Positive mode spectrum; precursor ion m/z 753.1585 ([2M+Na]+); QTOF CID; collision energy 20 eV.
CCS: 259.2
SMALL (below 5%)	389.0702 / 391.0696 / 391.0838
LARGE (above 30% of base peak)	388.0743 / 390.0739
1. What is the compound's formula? C18H20ClNO3S
